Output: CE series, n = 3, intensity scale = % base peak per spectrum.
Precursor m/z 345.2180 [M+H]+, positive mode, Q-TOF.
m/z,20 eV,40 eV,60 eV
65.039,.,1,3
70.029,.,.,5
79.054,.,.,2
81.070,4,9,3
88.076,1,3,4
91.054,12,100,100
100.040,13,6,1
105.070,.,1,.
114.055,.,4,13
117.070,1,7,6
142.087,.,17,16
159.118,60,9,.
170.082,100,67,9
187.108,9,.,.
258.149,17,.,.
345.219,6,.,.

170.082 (C8H12NO3+) rules the low-energy spectrum, and 91.054 (C7H7+) rules the high-energy one.
Elemental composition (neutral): C20H28N2O3
Structure, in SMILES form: O=C(CCC(=O)N1CCOCC1)NC(c1ccccc1)C1CCCC1
